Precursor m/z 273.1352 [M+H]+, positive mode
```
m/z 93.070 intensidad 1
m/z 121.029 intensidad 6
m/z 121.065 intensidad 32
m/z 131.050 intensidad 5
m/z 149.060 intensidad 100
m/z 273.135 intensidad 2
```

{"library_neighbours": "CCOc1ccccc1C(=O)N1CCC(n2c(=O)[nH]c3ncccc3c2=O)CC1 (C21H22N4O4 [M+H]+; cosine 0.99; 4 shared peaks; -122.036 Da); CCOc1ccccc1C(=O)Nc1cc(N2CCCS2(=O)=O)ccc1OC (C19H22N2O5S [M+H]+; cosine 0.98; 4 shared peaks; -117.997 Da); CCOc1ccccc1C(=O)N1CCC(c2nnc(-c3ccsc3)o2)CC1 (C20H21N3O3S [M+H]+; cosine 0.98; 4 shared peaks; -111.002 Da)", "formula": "C14H16N4O2", "fragments": "149.060 C9H9O2+; 131.050 C9H7O+; 121.065 C8H9O+; 121.029 C7H5O2+", "name": "1-[1-(2-ethoxybenzoyl)azetidin-3-yl]-1H-1,2,3-triazole", "smiles": "CCOc1ccccc1C(=O)N1CC(n2ccnn2)C1", "instrument": "Bruker timsTOF Pro 2", "collision_energy": "20 eV", "ccs": "161.5"}
